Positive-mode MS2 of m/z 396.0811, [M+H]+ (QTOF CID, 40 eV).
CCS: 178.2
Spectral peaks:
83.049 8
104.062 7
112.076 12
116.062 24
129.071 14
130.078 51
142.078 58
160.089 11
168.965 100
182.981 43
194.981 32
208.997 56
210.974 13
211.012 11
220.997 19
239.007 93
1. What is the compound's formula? C18H22BrNO4
2. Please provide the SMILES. CC1(C(=O)O)CCN(C(=O)C2(c3cccc(Br)c3)CCOCC2)C1
